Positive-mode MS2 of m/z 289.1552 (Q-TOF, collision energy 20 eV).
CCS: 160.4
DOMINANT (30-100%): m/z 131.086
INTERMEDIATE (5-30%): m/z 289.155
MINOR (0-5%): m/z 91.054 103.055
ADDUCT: [M+H]+
FORMULA: C16H20N2O3
FRAGMENTS: 131.086 C10H11+, 103.055 C8H7+
SMILES: NC(=O)C1CN(C(=O)C2(c3ccccc3)CCC2)CCO1
